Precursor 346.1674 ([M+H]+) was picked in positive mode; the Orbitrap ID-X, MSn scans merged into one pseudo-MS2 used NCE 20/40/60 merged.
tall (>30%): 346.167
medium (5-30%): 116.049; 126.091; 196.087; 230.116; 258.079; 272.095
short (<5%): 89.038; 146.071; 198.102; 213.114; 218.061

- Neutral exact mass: 345.1608
- Which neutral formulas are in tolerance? C11H28ClN5O3S (0.0 ppm), C19H24ClN3O (-1.9 ppm), C12H20F5N5O (+3.8 ppm), C13H29Cl2N3O3 (+4.4 ppm); 25 CHNOPSFCl formulas within 5 ppm
- Formula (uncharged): C19H24ClN3O
- Contained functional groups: benzene ring; morpholine; pyrimidine; aryl chloride
- Give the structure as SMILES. CCCCc1c(C)nc(-c2ccc(Cl)cc2)nc1N1CCOCC1
